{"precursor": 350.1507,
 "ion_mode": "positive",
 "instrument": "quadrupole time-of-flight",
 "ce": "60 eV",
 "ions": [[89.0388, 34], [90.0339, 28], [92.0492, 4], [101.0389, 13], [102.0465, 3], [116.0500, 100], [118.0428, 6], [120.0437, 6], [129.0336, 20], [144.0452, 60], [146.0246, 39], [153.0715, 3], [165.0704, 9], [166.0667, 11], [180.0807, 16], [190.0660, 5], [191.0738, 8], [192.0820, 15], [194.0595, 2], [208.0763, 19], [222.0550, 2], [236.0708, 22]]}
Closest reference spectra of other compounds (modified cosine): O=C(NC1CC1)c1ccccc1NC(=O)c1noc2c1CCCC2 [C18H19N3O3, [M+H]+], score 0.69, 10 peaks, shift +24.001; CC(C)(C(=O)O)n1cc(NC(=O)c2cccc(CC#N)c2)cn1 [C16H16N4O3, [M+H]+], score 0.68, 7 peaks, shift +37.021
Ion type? [M+H]+
Mass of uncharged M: 349.1426
Top-ranked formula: C20H19N3O3
Determine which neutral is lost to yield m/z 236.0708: C5H10N2O
Predicted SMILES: CCCNC(=O)c1ccccc1NC(=O)c1ccc(-c2cnco2)cc1
